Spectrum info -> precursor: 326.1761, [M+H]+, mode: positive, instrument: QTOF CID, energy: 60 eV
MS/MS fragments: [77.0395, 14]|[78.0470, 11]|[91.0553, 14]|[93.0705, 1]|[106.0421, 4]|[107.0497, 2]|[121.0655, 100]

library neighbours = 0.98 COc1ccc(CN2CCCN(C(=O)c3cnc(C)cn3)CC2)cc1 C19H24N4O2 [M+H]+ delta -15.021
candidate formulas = C15H26F3NOS (+0.3 ppm), C13H23N7OS (+1.1 ppm), C20H23NO3 (+3.2 ppm), C18H25F2NS (+3.8 ppm), C14H28ClNO5 (+9.9 ppm); 28 CHNOPSFCl formulas within 10 ppm
formula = C20H23NO3
fragments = 121.0655 C8H9O+, 106.0421 C7H6O+, 91.0553 C7H7+, 78.0470 C6H6+, 77.0395 C6H5+
diagnostic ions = 121.0655 = methoxybenzyl; 107.0497 = hydroxybenzyl; 91.0553 = benzyl/tropylium; 77.0395 = phenyl
rdbe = 10
smiles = COc1ccc(CN(C(=O)CCc2ccccc2O)C2CC2)cc1
